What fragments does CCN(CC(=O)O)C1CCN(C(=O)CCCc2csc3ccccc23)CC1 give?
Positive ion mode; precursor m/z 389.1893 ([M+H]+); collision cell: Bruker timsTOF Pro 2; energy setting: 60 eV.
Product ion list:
30-100%: 147.0267 [C9H7S+]
5-30%: 84.0815 [C5H10N+], 134.0185 [C8H6S+], 141.0702, 142.0780, 161.0424 [C10H9S+], 175.0583 [C11H11S+], 184.0345 [C12H8S+], 185.0425 [C12H9S+], 203.0534 [C12H11OS+]
0-5%: 128.0625, 135.0263 [C8H7S+], 152.0622, 160.0342 [C10H8S+]
